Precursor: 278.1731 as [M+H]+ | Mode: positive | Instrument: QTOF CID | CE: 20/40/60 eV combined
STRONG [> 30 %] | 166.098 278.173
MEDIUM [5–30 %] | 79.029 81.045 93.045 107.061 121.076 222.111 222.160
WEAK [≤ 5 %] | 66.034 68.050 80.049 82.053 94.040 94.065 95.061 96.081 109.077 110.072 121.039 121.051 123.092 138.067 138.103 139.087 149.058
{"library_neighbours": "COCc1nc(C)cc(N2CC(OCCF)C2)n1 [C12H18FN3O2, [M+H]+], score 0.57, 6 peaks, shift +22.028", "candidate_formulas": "C14H22F3NO (+1.7 ppm), C12H19N7O (+2.6 ppm), C10H24N5O2P (-3.4 ppm), C7H19F4N7 (+7.3 ppm), C14H28ClNS (+9.8 ppm); 13 CHNOPSFCl formulas within 10 ppm", "formula": "C12H19N7O", "precursor_ion": "C12H20N7O+", "fragments": "222.111 C8H12N7O+, 81.045 C4H5N2+, 79.029 C4H3N2+", "rdbe": "7", "smiles": "CCN(CC(=O)NC(C)(C)C)c1ccc2nnnn2n1", "name": "N-tert-butyl-2-[ethyl({[1,2,3,4]tetrazolo[1,5-b]pyridazin-6-yl})amino]acetamide"}
